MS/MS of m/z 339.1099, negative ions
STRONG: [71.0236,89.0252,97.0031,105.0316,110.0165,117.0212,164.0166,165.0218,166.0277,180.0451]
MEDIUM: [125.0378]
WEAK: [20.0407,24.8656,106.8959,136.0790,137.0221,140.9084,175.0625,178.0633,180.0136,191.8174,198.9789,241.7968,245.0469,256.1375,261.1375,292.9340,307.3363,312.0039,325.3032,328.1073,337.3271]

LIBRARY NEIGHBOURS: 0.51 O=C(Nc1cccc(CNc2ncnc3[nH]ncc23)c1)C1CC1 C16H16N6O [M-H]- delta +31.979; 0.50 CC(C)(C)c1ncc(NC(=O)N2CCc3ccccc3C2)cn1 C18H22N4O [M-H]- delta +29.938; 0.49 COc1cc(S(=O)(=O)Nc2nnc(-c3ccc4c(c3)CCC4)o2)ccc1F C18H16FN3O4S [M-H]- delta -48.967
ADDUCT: [M+HCOO]-
FORMULA: C13H15FN4O3
FRAGMENTS: 164.0166 C8H3FNO2-, 71.0236 C2H3N2O-
SMILES: COc1cc(F)cc(CNC(=O)NCc2nc(C)no2)c1
INSTRUMENT: Bruker timsTOF Pro 2
COLLISION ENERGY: 60 eV
CCS: 178.3
